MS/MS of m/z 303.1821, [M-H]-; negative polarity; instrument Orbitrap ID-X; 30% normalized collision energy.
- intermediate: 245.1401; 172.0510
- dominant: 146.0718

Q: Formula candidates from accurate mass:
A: C16H32OS2 (-0.3 ppm), C16H24N4O2 (-1.8 ppm), C11H24F4N4O (+2.5 ppm); 7 CHNOPSFCl formulas within 5 ppm
Q: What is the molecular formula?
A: C16H24N4O2
Q: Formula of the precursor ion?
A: C16H23N4O2-
Q: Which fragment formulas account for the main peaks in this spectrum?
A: 245.1401 C13H17N4O-, 172.0510 C9H6N3O-, 146.0718 C8H8N3-
Q: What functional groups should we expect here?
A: alcohol, urea, pyridine, imidazole
Q: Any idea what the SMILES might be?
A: O=C(Nc1ccn2cc(C)nc2c1)N(CCC)CC(C)(C)O
